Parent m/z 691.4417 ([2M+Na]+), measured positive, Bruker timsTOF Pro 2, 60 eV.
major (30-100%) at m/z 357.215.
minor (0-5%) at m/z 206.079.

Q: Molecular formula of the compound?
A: C19H30N2O3
Q: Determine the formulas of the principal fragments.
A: 357.215 C19H30N2NaO3+; 206.079 C9H13NNaO3+
Q: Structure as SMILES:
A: COC(=O)C1(CNC(=O)N2CC3CC4CC(C3)CC2C4)CCCC1
